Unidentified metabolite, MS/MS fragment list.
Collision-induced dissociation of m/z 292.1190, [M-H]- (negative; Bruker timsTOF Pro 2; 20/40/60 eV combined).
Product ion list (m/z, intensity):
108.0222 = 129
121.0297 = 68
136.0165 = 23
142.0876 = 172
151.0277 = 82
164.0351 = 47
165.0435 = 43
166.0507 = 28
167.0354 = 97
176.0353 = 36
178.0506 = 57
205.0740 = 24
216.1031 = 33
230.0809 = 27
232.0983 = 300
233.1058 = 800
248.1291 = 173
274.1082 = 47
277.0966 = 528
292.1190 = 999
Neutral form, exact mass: 293.1263
Formula, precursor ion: C15H18NO5-
What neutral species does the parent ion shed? CH3 (a methyl radical) to 277.0966; CO2 (carbon dioxide) to 248.1291; C2H4O2 (acetic acid) to 232.0983
Elemental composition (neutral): C15H19NO5
Annotated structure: COc1ccc(O)c(C(=O)N2CCC(CC(=O)O)CC2)c1
